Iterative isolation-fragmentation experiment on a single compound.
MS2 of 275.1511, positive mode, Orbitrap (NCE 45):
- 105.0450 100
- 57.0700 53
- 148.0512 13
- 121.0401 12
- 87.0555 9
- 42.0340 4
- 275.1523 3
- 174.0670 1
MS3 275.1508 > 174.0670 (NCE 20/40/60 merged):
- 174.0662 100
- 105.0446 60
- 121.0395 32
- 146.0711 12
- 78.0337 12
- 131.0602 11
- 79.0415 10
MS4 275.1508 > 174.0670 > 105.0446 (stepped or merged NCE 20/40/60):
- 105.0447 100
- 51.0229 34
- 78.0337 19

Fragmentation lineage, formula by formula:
C14H19N4O2+ -(C5H11NO)-> C9H8N3O+
1. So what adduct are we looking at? [M+H]+
2. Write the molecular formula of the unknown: C14H18N4O2
3. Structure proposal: CC(NC(=O)C(C)(C)C)c1nc(-c2ccncc2)no1
